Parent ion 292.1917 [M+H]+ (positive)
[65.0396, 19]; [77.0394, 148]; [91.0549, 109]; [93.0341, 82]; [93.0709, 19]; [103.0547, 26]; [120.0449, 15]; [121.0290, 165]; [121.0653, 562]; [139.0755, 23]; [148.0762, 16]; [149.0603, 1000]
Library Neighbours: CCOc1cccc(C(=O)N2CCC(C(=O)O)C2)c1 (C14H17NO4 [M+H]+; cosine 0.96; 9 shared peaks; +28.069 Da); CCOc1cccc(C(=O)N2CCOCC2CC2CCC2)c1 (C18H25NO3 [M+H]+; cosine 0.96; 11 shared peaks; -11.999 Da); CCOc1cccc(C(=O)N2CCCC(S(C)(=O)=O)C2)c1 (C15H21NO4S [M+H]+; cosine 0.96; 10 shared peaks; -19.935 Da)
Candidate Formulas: C17H25NO3 (+3.4 ppm), C15H27F2NS (+4.1 ppm), C12H26ClN5O (+6.3 ppm), C14H29NO3S (-8.2 ppm), C10H22FN7O2 (+8.7 ppm); 10 CHNOPSFCl formulas within 10 ppm
Formula: C17H25NO3
Smiles: CCOc1cccc(C(=O)N2CCOCC2CC(C)C)c1
Instrument: Bruker timsTOF Pro 2
Collision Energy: 40 eV
